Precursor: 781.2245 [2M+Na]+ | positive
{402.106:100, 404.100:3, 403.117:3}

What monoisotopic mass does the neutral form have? 379.1166. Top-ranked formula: C18H19F2N3O2S. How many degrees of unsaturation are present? 10. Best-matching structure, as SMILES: Cc1nn(Cc2ccccc2)c2sc(C(=O)NCCC(O)C(F)F)cc12. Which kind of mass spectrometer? Bruker timsTOF Pro 2. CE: 60 eV. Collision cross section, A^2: 244.6.
